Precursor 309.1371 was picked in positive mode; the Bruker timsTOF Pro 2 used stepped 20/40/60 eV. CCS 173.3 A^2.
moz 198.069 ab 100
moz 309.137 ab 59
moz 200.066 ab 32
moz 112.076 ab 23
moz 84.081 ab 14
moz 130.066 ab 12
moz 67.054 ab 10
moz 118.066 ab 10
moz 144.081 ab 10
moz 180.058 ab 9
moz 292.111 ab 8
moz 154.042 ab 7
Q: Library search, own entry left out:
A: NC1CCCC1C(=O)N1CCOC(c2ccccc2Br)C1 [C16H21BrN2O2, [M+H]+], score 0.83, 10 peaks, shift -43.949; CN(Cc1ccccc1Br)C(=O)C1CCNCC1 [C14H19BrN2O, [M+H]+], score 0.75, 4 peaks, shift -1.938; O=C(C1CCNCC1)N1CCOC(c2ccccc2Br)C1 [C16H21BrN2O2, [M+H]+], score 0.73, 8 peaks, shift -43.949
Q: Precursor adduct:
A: [M+H]+
Q: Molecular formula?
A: C16H21ClN2O2
Q: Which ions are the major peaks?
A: 198.069 C10H13ClNO+; 112.076 C6H10NO+; 84.081 C5H10N+
Q: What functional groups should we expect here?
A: amide; primary amine; benzene ring; morpholine; aryl chloride
Q: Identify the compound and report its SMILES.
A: NC1CCCC1C(=O)N1CCOC(c2ccccc2Cl)C1
